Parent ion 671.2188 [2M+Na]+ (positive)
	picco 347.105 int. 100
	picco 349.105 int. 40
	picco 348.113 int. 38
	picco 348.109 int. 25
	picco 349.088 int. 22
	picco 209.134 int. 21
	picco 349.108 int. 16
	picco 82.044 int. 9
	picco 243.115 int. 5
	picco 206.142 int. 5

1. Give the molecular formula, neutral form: C15H18ClFN4O
2. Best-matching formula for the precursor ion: C30H36Cl2F2N8NaO2+
3. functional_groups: urea; benzene ring; pyrazole; aryl fluoride; aryl chloride
4. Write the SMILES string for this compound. CC(C)n1nccc1NC(=O)N(C)Cc1c(F)cccc1Cl
5. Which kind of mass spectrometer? Bruker timsTOF Pro 2
6. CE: 60 eV
7. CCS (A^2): 248.1
